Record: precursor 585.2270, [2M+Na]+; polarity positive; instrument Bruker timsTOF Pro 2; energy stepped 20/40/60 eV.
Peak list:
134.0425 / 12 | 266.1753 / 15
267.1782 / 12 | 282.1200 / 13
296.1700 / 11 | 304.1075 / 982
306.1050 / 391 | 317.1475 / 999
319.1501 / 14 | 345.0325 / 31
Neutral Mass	281.1183
Formula	C15H20ClNO2
